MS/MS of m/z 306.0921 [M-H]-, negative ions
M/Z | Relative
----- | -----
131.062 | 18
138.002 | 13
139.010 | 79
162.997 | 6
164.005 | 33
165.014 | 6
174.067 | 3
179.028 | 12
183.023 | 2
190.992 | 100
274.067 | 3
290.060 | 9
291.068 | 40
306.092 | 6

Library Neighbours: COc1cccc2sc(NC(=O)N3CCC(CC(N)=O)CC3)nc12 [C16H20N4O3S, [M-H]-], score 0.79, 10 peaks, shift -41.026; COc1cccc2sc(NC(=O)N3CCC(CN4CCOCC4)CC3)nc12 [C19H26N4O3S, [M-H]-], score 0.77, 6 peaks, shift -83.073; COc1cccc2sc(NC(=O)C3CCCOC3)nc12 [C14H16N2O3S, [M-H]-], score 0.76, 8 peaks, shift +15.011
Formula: C14H17N3O3S
Fragments: 291.068 C13H13N3O3S-; 290.060 C13H12N3O3S-; 190.992 C8H3N2O2S-; 179.028 C8H7N2OS-; 164.005 C7H4N2OS-
Neutral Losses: CH3 (a methyl radical) to 291.068
Name: 4-hydroxy-N-(4-methoxy-1,3-benzothiazol-2-yl)piperidine-1-carboxamide
Smiles: COc1cccc2sc(NC(=O)N3CCC(O)CC3)nc12
Instrument: Bruker timsTOF Pro 2
Collision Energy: 40 eV
Ccs: 175.5
